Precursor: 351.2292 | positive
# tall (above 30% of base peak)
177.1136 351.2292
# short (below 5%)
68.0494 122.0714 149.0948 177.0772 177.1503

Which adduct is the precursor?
[M+H]+
Proposed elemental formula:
C20H26N6
Assigned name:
2-tert-butyl-1-[1-({5H,6H,7H-pyrrolo[2,1-c][1,2,4]triazol-3-yl}methyl)azetidin-3-yl]-1H-1,3-benzodiazole
Resolved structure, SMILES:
CC(C)(C)c1nc2ccccc2n1C1CN(Cc2nnc3n2CCC3)C1
Which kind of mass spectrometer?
Orbitrap ID-X
CE:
NCE 20%
